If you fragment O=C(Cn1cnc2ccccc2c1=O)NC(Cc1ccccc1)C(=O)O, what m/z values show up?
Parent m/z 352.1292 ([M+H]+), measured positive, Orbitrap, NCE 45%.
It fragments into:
91.0542 37
117.0698 29
118.0651 45
120.0807 71
129.0447 109
130.0652 30
132.0808 189
147.0553 999
159.0552 647
160.0631 73
177.0659 152
187.0502 204
205.0608 82
215.0690 31
306.1238 78
